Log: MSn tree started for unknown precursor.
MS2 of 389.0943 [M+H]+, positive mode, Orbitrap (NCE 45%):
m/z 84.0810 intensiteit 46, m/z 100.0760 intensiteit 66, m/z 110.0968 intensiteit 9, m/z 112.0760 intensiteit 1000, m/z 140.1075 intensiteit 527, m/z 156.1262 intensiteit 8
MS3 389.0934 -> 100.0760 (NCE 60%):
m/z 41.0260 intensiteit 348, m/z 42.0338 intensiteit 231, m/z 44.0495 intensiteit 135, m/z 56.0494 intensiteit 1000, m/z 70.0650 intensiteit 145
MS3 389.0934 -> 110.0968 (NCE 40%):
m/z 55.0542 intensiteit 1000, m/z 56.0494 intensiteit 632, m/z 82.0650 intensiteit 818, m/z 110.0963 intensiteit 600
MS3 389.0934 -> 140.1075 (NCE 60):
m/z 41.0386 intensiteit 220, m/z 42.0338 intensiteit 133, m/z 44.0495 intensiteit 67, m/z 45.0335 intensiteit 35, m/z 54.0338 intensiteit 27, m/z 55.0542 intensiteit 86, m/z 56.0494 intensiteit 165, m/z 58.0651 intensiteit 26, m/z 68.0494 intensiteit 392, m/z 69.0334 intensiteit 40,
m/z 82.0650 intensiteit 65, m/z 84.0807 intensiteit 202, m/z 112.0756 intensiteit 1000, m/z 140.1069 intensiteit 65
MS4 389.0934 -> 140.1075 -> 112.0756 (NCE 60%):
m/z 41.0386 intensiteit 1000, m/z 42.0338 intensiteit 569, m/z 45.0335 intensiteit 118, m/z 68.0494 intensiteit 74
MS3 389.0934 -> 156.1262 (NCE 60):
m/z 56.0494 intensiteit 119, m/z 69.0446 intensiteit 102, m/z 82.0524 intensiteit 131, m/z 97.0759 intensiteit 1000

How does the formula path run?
C16H22ClN2O5S+ -(C11H12ClNO4S)-> C5H10NO+
C16H22ClN2O5S+ -(C9H10ClNO5S)-> C7H12N+
C16H22ClN2O5S+ -(C8H8ClNO4S)-> C8H14NO+ -(C2H4)-> C6H10NO+
C16H22ClN2O5S+ -(C8H6ClO4S)-> C8H16N2O+
{"formula": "C16H21ClN2O5S", "smiles": "Cc1c(Cl)cc(C(=O)O)cc1S(=O)(=O)NCC1(N2CCOCC2)CC1"}
